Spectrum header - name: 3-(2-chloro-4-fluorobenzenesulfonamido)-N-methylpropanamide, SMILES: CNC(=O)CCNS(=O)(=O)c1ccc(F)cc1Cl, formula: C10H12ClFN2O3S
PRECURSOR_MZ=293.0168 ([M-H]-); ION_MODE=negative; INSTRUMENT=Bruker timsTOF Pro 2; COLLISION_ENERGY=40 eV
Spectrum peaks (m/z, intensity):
**S (30-100%)** 207.9634	77.9656 [NO2S-]	171.9875 [C6H3FNO2S-]
**M (5-30%)** 207.9695	144.0020	72.0454 [C3H6NO-]	108.0255	158.9907
**W (0-5%)** 128.9914 [C6H3ClF-]	95.0300 [C6H4F-]	192.9517
